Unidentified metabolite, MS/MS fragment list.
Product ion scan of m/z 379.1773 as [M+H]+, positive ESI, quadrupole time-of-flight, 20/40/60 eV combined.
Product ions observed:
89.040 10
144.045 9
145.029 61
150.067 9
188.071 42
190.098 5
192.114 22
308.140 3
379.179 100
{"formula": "C21H22N4O3", "smiles": "O=C(c1cc2ccccc2o1)N1CCOC(c2ccnc(N3CCCC3)n2)C1"}
